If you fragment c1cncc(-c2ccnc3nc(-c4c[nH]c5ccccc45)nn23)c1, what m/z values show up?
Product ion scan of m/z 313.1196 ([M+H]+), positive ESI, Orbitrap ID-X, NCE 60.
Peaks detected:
mz	313.1210	286.1098	259.0986	183.0666	174.0663	157.0634	156.0555	132.0679	131.0602	129.0446	117.0570	116.0492	104.0492	89.0383
norm. int.	76	132	40	23	87	59	189	20	392	28	999	385	55	33
assignment	-	-	-	-	-	-	-	-	-	-	C8H7N+	C8H6N+	-	-
